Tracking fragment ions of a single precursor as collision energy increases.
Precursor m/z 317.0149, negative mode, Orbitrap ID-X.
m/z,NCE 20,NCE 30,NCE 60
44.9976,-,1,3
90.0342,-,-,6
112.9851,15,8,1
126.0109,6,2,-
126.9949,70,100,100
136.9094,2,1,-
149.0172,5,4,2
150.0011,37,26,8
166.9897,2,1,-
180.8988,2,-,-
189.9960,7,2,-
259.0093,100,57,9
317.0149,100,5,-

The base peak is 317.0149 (C15H10ClN2O2S-) when the collision energy is low and 126.9949 (C6H4ClO-) when it is high.
Question: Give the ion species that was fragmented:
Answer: [M-H]-
Question: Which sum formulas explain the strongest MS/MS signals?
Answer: 126.9949 C6H4ClO-
Question: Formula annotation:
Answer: C15H11ClN2O2S
Question: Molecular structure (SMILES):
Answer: O=C(COc1ccc(Cl)cc1)Nc1ccc2ncsc2c1
